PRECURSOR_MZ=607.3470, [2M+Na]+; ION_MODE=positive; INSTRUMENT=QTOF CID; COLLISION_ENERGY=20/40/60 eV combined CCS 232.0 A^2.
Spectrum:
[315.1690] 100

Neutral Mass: 292.1787
Formula: C16H24N2O3
Rdbe: 6
